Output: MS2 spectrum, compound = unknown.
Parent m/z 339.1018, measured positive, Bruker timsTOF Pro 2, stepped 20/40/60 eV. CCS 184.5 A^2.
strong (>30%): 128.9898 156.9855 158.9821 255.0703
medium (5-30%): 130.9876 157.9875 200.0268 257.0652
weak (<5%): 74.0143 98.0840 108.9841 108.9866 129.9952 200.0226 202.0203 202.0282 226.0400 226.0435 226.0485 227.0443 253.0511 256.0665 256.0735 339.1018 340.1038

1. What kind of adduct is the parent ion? [M+H]+
2. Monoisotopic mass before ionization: 338.0946
3. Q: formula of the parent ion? C15H17ClFN4O2+
4. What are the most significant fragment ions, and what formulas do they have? 255.0703 C12H13ClFN2O+; 156.9855 C7H3ClFO+; 128.9898 C6H3ClF+
5. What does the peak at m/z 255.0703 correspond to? C12H13ClFN2O+
6. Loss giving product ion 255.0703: C3H4N2O
7. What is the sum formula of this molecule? C15H16ClFN4O2
8. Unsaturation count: 9
9. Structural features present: amide, tertiary amine, benzene ring, piperazine, aryl fluoride, aryl chloride
10. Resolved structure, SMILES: Fc1cc(C(=O)N2CCN(Cc3noc(C)n3)CC2)ccc1Cl
11. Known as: 1-(4-chloro-3-fluorobenzoyl)-4-[(5-methyl-1,2,4-oxadiazol-3-yl)methyl]piperazine
